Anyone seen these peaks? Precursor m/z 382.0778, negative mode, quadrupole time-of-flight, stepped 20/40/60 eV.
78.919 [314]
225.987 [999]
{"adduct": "[M-H]-", "neutral_mass": "383.0845", "formula": "C16H22BrN3O3", "diagnostic_ions": "78.919 = bromide", "rdbe": "7", "groups": "amide, urea, benzene ring, aryl bromide", "smiles": "CNC(=O)C(NC(=O)N1CCOc2cc(Br)ccc2C1)C(C)C"}
